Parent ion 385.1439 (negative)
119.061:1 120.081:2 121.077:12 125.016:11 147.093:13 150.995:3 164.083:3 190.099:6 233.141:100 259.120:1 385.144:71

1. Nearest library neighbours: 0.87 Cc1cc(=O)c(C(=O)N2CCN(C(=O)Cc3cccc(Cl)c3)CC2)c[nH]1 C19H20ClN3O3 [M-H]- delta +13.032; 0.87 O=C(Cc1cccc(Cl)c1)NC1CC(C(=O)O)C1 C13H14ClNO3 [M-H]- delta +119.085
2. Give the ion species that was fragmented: [M-H]-
3. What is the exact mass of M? 386.1510
4. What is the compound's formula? C20H23ClN4O2
5. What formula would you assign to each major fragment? 233.141 C12H17N4O-, 190.099 C10H12N3O-, 150.995 C8H4ClO-, 125.016 C7H6Cl-, 121.077 C7H9N2-
6. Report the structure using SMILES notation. O=C(Cc1ccc(Cl)cc1)N1CCN(C(=O)c2[nH]nc3c2CCCC3)CC1
7. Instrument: Bruker timsTOF Pro 2
8. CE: 20/40/60 eV combined
9. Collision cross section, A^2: 202.4
